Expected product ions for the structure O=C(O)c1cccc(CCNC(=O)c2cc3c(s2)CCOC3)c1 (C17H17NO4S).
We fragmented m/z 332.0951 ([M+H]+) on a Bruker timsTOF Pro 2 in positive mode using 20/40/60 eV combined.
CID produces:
mass/charge INTENSITY
=======================
77.0394     0.127
79.0550     0.048
103.0548    0.284
105.0705    0.139
109.0112    0.129
111.0268    0.051
123.0268    0.064
131.0499    0.308
133.0655    0.061
137.0061    0.205
139.0218    0.096
149.0059    0.088
165.0010    0.215
167.0167    0.172
184.0356    0.041
284.0746    0.205
286.0897    0.038
296.0746    1.000
314.0850    0.817
332.0957    0.039
